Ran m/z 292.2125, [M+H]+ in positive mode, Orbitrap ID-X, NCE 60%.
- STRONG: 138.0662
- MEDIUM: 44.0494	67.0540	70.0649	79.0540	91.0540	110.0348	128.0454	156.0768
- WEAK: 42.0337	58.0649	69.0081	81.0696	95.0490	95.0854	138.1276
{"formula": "C15H25N5O", "smiles": "CCn1nc(C)c(C(=O)N2CCC3(CCCN3C)CC2)n1"}
